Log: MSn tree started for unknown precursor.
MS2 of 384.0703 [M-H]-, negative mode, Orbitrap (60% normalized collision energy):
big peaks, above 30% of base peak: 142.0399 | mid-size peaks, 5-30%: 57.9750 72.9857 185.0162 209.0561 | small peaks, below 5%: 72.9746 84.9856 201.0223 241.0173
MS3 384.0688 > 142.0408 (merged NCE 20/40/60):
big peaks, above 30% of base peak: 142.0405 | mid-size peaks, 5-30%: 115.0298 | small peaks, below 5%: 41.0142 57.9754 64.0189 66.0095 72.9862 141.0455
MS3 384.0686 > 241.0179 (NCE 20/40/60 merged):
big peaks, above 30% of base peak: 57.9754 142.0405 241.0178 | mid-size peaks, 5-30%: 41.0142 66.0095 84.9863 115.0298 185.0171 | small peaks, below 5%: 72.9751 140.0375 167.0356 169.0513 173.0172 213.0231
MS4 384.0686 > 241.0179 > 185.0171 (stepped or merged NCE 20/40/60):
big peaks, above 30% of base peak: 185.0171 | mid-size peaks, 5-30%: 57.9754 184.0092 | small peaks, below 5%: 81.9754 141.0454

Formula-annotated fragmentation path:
C16H14N7OS2- -(C5H9N3S)-> C11H5N4OS- -(CN2O)-> C10H5N2S-
{"formula": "C16H15N7OS2", "smiles": "[nH]1c2ccccc2c2nnc(SCC(=O)Nc3nnc(C(C)C)s3)nc12"}
